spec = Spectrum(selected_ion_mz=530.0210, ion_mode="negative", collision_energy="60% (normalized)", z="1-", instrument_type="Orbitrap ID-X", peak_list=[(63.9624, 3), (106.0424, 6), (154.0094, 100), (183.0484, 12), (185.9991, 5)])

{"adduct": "[M-H]-", "neutral_mass": "531.0286", "formula": "C23H18Cl2F3NO4S", "groups": "amide; benzene ring; trifluoromethyl; aryl chloride", "smiles": "CCS(=O)(=O)c1ccc(CC(=O)Nc2cc(Cl)c(-c3ccccc3OC(F)(F)F)c(Cl)c2)cc1"}
